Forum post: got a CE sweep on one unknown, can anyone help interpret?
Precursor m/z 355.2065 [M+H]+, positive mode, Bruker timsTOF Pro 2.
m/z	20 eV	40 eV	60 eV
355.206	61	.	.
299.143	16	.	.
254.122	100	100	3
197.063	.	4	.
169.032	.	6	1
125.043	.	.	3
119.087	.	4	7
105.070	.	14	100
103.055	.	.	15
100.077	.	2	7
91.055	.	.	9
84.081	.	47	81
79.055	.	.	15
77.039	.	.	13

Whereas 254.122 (C13H20NO2S+) is the most intense fragment under gentle conditions, 105.070 (C8H9+) prevails under harsh ones.
1. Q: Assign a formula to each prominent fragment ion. 299.143 C14H23N2O3S+; 254.122 C13H20NO2S+; 105.070 C8H9+; 103.055 C8H7+; 84.081 C5H10N+; 77.039 C6H5+
2. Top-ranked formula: C18H30N2O3S
3. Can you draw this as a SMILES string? CCN(CCS(=O)(=O)c1cc(C)ccc1C)CC(=O)NC(C)(C)C
